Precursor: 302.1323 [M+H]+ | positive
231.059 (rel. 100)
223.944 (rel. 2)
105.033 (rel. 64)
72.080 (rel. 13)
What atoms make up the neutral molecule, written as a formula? C16H19N3OS
Peak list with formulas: 231.059 C12H11N2OS+, 105.033 C7H5O+, 72.080 C4H10N+
MS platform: Orbitrap ID-X
CE: NCE 20%
